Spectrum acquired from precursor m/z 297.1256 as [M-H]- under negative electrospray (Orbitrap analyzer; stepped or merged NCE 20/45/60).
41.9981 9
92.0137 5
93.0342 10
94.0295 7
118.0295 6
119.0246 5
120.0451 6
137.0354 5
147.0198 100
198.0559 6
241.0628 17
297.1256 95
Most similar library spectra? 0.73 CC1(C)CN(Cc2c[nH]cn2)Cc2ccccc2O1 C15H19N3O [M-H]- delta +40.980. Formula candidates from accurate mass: C12H21F3N2OS (+0.7 ppm), C17H18N2O3 (+3.8 ppm), C15H15FN6 (-4.5 ppm), C9H23ClN6OS (-4.6 ppm); 16 CHNOPSFCl formulas within 5 ppm. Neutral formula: C17H18N2O3. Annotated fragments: 147.0198 C7H3N2O2-; 93.0342 C6H5O-; 41.9981 CNO-. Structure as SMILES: c1c[nH]c(=O)cc1C(=O)NC1CC(C)(C)Oc2ccccc21.
